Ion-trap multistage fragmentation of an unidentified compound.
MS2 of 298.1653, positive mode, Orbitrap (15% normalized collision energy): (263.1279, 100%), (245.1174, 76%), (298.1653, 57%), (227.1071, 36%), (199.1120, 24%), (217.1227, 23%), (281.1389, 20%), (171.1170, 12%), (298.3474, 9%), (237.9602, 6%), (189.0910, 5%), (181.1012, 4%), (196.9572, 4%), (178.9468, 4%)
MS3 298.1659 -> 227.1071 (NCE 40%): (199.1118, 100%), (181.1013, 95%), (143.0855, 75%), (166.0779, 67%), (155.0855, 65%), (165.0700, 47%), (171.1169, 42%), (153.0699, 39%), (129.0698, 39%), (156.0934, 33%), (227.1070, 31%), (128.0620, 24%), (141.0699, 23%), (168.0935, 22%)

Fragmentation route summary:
C15H24NO5+ -(H9NO3)-> C15H15O2+
Precursor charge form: [M+NH4]+. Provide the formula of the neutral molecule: C15H20O5. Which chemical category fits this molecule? Lipids and lipid-like molecules > Prenol lipids > Terpene lactones. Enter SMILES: C=C1C(=O)OC2C1C(O)CC1(C)C(O)CCC(C=O)C21. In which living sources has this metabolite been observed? Centaurea zuccariniana.
